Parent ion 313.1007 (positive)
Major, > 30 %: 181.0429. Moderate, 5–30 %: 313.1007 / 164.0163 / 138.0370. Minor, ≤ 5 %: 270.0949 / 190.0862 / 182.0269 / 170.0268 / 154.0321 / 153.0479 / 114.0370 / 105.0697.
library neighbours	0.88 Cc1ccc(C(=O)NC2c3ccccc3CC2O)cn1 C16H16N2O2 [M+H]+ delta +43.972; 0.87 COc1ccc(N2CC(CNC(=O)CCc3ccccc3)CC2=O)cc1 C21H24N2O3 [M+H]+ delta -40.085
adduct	[M+H]+
formula	C17H16N2O2S
fragments	181.0429 C8H9N2OS+; 164.0163 C8H6NOS+; 138.0370 C7H8NS+
name	2-(4-METHYLPHENYL)-N-[3-(5-METHYLTHIOPHEN-2-YL)-1,2-OXAZOL-5-YL]ACETAMIDE
smiles	Cc1ccc(CC(=O)Nc2cc(-c3ccc(C)s3)no2)cc1
instrument	Orbitrap ID-X
collision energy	NCE 20%
